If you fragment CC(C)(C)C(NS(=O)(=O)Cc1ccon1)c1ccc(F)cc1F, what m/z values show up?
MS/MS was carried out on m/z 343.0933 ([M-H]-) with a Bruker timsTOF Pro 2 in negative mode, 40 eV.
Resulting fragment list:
mz,intensity,formula
64.9694,29,HO2S-
82.0292,8,C4H4NO-
93.0138,28,C6H2F-
113.0203,92,C6H3F2-
120.0251,13,C7H3FN-
136.0201,9,
145.9913,9,C4H4NO3S-
147.0617,50,C10H8F-
148.0455,6,C5H10NO2S-
167.0679,55,C10H9F2-
183.0988,30,C11H13F2-
183.9873,8,C7H3FNO2S-
191.0990,13,
203.9935,100,C7H4F2NO2S-
242.0650,8,
262.0708,6,
